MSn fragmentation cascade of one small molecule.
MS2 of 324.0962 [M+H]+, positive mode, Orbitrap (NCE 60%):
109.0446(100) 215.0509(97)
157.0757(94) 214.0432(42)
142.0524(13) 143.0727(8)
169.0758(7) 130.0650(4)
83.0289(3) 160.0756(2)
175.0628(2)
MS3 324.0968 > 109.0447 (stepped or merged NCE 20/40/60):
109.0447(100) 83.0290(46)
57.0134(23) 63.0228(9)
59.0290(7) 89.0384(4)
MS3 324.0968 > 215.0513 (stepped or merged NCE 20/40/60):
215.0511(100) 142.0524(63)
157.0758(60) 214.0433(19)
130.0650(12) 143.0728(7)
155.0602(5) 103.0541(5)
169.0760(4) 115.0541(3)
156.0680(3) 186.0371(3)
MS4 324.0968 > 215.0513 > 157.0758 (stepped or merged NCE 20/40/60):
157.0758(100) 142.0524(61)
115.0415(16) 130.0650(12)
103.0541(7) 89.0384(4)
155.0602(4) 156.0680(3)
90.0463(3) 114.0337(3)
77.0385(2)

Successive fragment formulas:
C18H15FN3S+ -(C11H9N3S)-> C7H6F+
C18H15FN3S+ -(C7H6F)-> C11H9N3S+
{"formula": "C18H14FN3S", "smiles": "c1ccc2c(c1)c(C)cc1nnc(SCc3ccccc3F)n12"}
